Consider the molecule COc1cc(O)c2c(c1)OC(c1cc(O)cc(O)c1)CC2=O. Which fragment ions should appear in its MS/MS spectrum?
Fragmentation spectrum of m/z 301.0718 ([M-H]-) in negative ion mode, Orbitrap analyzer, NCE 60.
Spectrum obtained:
> 30 %: m/z 135.0446
5–30 %: m/z 65.0028, 134.0370, 97.0291
≤ 5 %: m/z 89.0029, 149.9954, 107.0498, 109.0290
